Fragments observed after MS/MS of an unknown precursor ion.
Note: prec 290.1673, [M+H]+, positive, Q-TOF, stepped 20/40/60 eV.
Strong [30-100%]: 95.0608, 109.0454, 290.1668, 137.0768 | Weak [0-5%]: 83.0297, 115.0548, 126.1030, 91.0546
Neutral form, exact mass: 289.1590. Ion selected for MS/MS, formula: C16H21FN3O+. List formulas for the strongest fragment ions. 137.0768 C9H10F+, 109.0454 C7H6F+, 95.0608 C5H7N2+. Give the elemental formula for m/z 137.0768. C9H10F+. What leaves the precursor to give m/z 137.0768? C7H11N3O. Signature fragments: 109.0454 = fluorobenzyl. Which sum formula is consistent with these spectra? C16H20FN3O. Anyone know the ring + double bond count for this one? 8. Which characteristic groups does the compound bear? amide, benzene ring, imidazole, aryl fluoride. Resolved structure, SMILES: CN(Cc1nccn1C)C(=O)C(C)(C)c1ccccc1F. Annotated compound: 2-(2-fluorophenyl)-N,2-dimethyl-N-[(1-methyl-1H-imidazol-2-yl)methyl]propanamide.
